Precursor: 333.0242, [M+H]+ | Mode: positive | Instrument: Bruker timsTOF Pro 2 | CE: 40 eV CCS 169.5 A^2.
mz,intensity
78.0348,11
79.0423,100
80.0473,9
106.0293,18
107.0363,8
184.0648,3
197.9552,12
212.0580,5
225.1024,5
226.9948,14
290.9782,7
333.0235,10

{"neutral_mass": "332.0160", "precursor_ion": "C15H14BrN2O2+", "fragments": "226.9948 C9H10BrNO+; 106.0293 C6H4NO+; 79.0423 C5H5N+", "formula": "C15H13BrN2O2", "rdbe": "10", "groups": "amide, benzene ring, pyridine, aryl bromide", "smiles": "CC1CN(C(=O)c2ccncc2)c2cc(Br)ccc2O1", "name": "6-bromo-2-methyl-4-(pyridine-4-carbonyl)-3,4-dihydro-2H-1,4-benzoxazine"}
